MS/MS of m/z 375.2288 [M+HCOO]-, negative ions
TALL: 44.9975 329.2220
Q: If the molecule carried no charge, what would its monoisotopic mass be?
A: 330.2307
Q: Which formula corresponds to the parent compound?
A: C20H30N2O2
Q: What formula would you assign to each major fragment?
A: 329.2220 C20H29N2O2-
Q: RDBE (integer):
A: 7
Q: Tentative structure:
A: CC(C)NC(=O)C1(c2ccc(NC(=O)C(C)C)cc2)CCCCC1
Q: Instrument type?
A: Orbitrap ID-X
Q: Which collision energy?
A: NCE 20%
